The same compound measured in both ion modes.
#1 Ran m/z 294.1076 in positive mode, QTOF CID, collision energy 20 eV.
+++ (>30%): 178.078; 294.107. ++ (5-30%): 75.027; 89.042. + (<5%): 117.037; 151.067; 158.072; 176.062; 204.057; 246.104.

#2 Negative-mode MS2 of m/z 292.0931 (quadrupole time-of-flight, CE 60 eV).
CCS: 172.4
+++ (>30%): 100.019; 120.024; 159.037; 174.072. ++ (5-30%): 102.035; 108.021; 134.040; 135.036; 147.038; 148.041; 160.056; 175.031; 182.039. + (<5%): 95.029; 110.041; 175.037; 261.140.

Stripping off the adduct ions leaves 293.1003 from 294.1076 as [M+H]+; 293.1004 from 292.0931 as [M-H]-.
Formula: C14H16FN3OS
Fragments: from the [M-H]- precursor, 182.039 C7H8N3OS-; 159.037 C9H4FN2-; 108.021 C4H2N3O-
Smiles: CSC(C)CC(=O)Nc1cnn(-c2ccccc2F)c1
